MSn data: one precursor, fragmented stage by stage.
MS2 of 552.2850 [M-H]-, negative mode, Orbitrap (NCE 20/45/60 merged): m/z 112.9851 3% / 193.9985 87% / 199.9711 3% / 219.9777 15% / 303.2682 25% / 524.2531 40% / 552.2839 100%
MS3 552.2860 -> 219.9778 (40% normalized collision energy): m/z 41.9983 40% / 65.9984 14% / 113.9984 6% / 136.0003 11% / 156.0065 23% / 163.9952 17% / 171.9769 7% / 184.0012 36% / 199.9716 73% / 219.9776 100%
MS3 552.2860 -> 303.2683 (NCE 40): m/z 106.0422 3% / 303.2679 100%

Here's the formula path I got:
C31H42ClF3NO2- -(C23H40O)-> C8H2ClF3NO-
C31H42ClF3NO2- -(C10H7ClF3NO)-> C21H35O-
{"formula": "C31H43ClF3NO2", "class": "Benzene and substituted derivatives / Anilides", "name": "CTPB", "smiles": "CCCCCCCCCCCCCCCc1cccc(OCC)c1C(=O)Nc1ccc(Cl)c(C(F)(F)F)c1"}
